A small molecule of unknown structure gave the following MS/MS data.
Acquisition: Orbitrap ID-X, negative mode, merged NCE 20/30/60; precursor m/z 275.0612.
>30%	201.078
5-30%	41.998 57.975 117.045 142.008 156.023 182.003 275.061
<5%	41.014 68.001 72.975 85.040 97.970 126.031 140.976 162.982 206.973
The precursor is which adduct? [M-H]-. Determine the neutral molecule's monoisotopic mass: 276.0681. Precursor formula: C12H11N4O2S-. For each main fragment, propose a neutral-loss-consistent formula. 182.003 C6H4N3O2S-, 142.008 C4H4N3OS-, 57.975 CNS-. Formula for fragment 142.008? C4H4N3OS-. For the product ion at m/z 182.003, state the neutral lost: C6H7N. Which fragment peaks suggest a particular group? 41.998 = cyanate. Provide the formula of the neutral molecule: C12H12N4O2S. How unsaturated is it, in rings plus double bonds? 9. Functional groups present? amide; thioether; benzene ring. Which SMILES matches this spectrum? Cc1n[nH]c(SCC(=O)Nc2ccccc2)nc1=O. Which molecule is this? 2-[(5-hydroxy-6-methyl-1,2,4-triazin-3-yl)sulfanyl]-N-phenylacetamide.
